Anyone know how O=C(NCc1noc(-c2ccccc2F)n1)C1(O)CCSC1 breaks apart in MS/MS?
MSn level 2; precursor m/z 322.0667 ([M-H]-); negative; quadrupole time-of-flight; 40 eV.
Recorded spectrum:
• 75.0236 → 4 (C6H3-)
• 95.0304 → 23 (C6H4F-)
• 95.0360 → 4
• 115.0293 → 26 (C7H3N2-)
• 143.0266 → 13
• 163.0311 → 100 (C8H4FN2O-)
Ion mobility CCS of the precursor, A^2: 178.8
